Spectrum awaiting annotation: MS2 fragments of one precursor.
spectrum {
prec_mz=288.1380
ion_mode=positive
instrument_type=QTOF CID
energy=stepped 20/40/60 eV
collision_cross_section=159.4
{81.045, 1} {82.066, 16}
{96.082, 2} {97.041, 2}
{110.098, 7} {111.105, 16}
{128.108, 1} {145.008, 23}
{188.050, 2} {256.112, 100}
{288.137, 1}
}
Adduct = [M+H]+
Neutral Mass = 287.1304
Formula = C12H21N3O3S
Smiles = COCC1CCCN(S(=O)(=O)c2cnn(C)c2)CC1
